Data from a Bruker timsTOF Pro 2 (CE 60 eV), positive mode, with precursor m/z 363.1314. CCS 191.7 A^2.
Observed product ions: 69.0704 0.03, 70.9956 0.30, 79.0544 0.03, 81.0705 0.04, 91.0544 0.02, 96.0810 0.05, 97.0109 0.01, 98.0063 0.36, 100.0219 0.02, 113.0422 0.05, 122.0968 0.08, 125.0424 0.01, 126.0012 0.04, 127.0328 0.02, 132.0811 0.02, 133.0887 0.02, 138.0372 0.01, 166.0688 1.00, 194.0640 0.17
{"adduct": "[M+H]+", "formula": "C17H22N4OS2", "smiles": "Cc1nc(C2CCCC2)sc1C(=O)N1CCN(c2nccs2)CC1", "name": "1-(2-cyclopentyl-4-methyl-1,3-thiazole-5-carbonyl)-4-(1,3-thiazol-2-yl)piperazine"}
